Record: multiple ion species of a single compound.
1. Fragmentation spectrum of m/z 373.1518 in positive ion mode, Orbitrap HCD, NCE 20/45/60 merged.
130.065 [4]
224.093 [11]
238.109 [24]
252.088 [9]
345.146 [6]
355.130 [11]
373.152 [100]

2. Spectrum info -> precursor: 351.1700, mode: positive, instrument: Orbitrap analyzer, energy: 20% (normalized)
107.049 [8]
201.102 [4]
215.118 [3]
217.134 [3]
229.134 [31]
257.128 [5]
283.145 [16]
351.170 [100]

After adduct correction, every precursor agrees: 350.1626 from 373.1518 as [M+Na]+; 350.1627 from 351.1700 as [M+H]+.
{"formula": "C21H22N2O3", "fragments": "from the [M+Na]+ precursor, 252.088 C15H12N2O2+; 224.093 C14H12N2O+; 130.065 C9H8N+", "smiles": "O=C(COc1ccccc1)Nc1ccc2c(c1)N(C(=O)C1CC1)CCC2"}
